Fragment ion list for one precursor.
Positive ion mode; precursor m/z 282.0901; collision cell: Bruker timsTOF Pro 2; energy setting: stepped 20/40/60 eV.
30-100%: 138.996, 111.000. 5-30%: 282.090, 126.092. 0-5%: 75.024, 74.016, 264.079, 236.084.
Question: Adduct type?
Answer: [M+H]+
Question: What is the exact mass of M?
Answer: 281.0819
Question: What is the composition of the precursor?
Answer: C14H17ClNO3+
Question: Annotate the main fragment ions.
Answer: 138.996 C7H4ClO+; 126.092 C7H12NO+; 111.000 C6H4Cl+; 75.024 C6H3+
Question: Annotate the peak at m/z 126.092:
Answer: C7H12NO+
Question: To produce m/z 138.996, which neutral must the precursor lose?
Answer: C7H13NO2
Question: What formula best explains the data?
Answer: C14H16ClNO3
Question: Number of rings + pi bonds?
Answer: 7
Question: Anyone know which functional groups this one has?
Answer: carboxylic acid; amide; benzene ring; piperidine; aryl chloride
Question: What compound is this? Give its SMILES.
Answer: CC1CC(C(=O)O)CCN1C(=O)c1cccc(Cl)c1
